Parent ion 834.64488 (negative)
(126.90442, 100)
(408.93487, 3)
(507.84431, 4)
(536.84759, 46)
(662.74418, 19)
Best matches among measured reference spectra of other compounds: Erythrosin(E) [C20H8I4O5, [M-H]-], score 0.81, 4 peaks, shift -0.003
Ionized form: [M-H]-
What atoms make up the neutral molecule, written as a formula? C20H8I4O5
Fragmentation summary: 662.74418 C19H6I3O3-, 536.84759 C19H7I2O3-, 126.90442 I-
Structure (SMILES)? c1(I)c(O)c(I)cc2c1Oc1c(cc(I)c(O)c1I)C21OC(=O)c2ccccc21
Molecule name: Erythrosin B
MS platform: Orbitrap ID-X
Collision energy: NCE 30%
